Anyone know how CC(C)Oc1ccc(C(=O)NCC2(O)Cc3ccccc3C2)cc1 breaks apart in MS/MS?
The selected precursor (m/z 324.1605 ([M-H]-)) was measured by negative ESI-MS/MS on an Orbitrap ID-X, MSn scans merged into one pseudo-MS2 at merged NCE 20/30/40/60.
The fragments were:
- s 30-100%: 41.9983 [CNO-] / 178.0868 [C10H12NO2-]
- m 5-30%: 92.0267 [C6H4O-] / 132.0447 [C8H6NO-] / 306.1487 [C20H20NO2-] / 324.1583 [C20H22NO3-]
- w 0-5%: 108.0211 / 115.0546 [C9H7-] / 120.0208 [C7H4O2-] / 135.0326 / 148.0398 [C8H6NO2-]
